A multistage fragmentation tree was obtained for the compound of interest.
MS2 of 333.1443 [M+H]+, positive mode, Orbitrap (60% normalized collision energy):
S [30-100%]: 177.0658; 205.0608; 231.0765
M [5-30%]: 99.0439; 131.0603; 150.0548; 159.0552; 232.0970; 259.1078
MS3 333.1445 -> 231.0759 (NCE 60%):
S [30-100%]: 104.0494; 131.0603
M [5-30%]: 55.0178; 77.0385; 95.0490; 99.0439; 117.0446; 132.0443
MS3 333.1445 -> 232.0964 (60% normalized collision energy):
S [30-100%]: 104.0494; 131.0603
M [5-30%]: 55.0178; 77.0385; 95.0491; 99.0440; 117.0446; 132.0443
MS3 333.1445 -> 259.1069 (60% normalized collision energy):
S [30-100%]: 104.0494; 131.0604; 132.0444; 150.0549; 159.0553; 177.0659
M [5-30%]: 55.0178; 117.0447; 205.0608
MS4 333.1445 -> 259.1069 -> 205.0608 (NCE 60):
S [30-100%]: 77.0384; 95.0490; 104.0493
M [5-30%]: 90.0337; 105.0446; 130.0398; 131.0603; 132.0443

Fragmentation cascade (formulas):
C17H21N2O5+ -(C5H10O2)-> C12H11N2O3+
C17H21N2O5+ -(C4H7NO2)-> C13H14NO3+
C17H21N2O5+ -(C3H6O2)-> C14H15N2O3+ -(C4H6)-> C10H9N2O3+
{"formula": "C17H20N2O5", "smiles": "CCOC(=O)C(CC)c1cc2n(c(=O)c1C#N)CCC21OCCO1"}
